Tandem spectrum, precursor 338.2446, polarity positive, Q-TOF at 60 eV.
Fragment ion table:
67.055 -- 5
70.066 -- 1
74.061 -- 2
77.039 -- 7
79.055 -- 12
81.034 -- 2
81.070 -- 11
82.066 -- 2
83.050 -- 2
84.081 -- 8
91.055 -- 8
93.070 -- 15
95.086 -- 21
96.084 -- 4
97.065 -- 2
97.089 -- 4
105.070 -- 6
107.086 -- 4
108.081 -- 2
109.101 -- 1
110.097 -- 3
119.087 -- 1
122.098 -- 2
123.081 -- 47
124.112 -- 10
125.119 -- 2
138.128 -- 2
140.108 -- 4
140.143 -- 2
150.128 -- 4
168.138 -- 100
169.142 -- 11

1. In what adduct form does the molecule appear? [M+H]+
2. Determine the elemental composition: C18H31N3O3
3. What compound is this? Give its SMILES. CC(=O)NC1CCCN(C(=O)CN2CCCC3(CCOCC3)C2)C1
